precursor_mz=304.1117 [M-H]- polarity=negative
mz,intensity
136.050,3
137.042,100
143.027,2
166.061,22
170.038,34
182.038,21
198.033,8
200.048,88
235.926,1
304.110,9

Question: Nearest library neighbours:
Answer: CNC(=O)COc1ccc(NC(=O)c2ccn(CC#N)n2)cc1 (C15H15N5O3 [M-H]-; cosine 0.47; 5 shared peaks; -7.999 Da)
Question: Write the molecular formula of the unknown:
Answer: C15H19N3O2S
Question: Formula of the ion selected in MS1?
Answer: C15H18N3O2S-
Question: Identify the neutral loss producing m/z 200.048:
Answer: C8H8
Question: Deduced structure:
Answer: CNC(=O)Cn1c(CO)cnc1SCc1ccccc1C
Question: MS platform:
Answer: Orbitrap ID-X
Question: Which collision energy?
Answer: NCE 15%
